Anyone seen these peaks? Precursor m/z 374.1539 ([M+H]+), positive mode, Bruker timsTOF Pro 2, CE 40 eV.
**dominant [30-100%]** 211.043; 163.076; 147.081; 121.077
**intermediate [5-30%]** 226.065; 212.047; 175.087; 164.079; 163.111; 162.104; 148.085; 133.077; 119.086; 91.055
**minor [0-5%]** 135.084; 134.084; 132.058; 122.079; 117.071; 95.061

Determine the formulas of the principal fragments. 211.043 C10H11O3S+; 162.104 C9H12N3+; 147.081 C10H11O+; 133.077 C8H9N2+; 121.077 C7H9N2+; 119.086 C9H11+; 117.071 C9H9+; 91.055 C7H7+
Give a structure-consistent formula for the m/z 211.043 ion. C10H11O3S+
Formula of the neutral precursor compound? C19H23N3O3S
Sum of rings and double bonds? 10
Proposed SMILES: CC1(C)Cc2cc(S(=O)(=O)N3CCC(c4ccncn4)CC3)ccc2O1
